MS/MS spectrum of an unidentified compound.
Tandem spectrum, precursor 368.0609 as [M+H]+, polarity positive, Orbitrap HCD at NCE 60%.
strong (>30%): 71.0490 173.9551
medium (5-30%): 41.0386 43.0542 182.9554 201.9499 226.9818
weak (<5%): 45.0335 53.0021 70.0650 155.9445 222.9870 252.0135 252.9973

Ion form [M+H]+; neutral M computed as 368.0609 - 1.0073 = 367.0536.
Elemental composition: C15H18BrN3O3, +1.3 ppm, RDBE 8.
Fragment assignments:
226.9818 C8H8BrN2O+, loss of C7H11NO2
182.9554 C6H4BrN2+, loss of C9H15NO3
71.0490 C4H7O+, loss of C11H12BrN3O2
43.0542 C3H7+, loss of C12H12BrN3O3
41.0386 C3H5+, loss of C12H14BrN3O3
Formula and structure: C15H18BrN3O3; O=C(c1ccc(Br)cn1)N1CCN(C(=O)C2CCCO2)CC1
Heads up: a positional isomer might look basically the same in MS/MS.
